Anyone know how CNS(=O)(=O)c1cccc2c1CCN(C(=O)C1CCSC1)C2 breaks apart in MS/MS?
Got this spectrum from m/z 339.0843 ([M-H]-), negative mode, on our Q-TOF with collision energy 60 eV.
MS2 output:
      m/z intensity
  63.9629       102
  84.0454      1000
  87.0274       732
  92.9891        45
  93.9959       155
 102.0333        86
 107.0517        45
 114.0480       148
 115.0549        96
 127.0102        48
 129.0584        91
 129.0637        64
 130.0664       695
 158.0612        68
 218.0647        49
 223.0548        45
